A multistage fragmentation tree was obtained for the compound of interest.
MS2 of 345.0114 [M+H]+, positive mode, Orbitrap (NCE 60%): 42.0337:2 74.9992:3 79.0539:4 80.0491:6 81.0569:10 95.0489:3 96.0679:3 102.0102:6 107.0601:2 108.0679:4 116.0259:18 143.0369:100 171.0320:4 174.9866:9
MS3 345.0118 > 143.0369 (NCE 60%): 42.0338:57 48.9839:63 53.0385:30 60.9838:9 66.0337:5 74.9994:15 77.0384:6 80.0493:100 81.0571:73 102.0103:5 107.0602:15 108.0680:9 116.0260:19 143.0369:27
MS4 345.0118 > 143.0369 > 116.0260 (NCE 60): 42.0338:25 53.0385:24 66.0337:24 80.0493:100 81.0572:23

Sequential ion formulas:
C12H15BrClN4O+ -(C6H7BrN2O)-> C6H8ClN2+ -(CHN)-> C5H7ClN+
formula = C12H14BrClN4O
smiles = Cc1nn(CC(=O)n2nc(C)c(Br)c2C)c(C)c1Cl
